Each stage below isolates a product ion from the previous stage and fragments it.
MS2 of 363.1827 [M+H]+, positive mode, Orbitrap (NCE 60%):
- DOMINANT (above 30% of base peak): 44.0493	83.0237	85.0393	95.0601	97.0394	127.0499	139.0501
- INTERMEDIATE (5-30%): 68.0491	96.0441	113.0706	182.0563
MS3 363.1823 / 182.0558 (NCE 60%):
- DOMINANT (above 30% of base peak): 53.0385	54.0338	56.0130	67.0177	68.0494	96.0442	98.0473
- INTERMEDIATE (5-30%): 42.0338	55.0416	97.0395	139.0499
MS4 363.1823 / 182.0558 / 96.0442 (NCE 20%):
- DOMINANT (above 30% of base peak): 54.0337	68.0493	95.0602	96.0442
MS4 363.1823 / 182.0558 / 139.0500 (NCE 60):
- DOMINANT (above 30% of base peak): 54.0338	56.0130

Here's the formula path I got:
C18H24FN4O3+, minus C11H16FN gives C7H8N3O3+, minus C2H2N2O2 gives C5H6NO+
C18H24FN4O3+, minus C11H16FN gives C7H8N3O3+, minus CHNO gives C6H7N2O2+
{"formula": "C18H23FN4O3", "smiles": "CCc1ccc(NC(=O)N2CCC3(C2)NC(=O)N(C(C)C)C3=O)cc1F"}
